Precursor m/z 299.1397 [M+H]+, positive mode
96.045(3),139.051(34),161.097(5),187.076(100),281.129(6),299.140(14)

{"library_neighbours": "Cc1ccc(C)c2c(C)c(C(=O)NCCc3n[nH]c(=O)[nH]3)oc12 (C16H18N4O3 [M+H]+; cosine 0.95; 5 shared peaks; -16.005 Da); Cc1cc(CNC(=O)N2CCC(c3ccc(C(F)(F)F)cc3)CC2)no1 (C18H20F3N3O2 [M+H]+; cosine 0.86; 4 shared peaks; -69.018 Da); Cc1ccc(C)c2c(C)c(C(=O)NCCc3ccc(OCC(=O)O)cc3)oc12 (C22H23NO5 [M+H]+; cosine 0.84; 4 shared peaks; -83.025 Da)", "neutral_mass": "298.1317", "formula": "C17H18N2O3", "smiles": "Cc1ccc(C)c2c(C)c(C(=O)NCCc3ccon3)oc12", "instrument": "Bruker timsTOF Pro 2", "collision_energy": "20 eV", "ccs": "171.7"}
